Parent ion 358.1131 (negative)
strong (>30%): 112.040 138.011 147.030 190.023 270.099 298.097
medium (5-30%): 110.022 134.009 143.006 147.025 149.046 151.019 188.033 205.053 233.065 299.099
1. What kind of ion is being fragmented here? [M-H]-
2. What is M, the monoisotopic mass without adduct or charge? 359.1205
3. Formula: C14H16F3N5O3
4. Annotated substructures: amide, lactam, imidazole, trifluoromethyl
5. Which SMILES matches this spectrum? C1(C(=O)NC)CC(=O)N(C2CN(C(=O)c3nc[nH]c3C(F)(F)F)C2)C1
6. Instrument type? Bruker timsTOF Pro 2
7. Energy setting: 40 eV
8. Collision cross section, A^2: 197.3
